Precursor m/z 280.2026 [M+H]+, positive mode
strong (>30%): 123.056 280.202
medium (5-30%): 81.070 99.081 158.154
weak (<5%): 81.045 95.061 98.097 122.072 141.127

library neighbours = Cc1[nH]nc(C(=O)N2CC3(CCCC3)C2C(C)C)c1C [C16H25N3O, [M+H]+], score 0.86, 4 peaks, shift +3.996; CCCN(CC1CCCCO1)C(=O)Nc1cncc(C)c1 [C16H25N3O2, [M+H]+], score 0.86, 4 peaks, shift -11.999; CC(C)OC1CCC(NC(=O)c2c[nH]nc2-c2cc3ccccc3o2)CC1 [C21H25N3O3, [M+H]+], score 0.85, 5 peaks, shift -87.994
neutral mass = 279.1947
formula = C15H25N3O2
fragments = 158.154 C9H20NO+; 123.056 C6H7N2O+; 99.081 C6H11O+; 81.070 C6H9+; 81.045 C4H5N2+
smiles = C(=O)(CCc1c[nH]cn1)NC1CC(OC(C)C)C1(C)C
instrument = Bruker timsTOF Pro 2
collision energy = 20 eV
ccs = 178.2
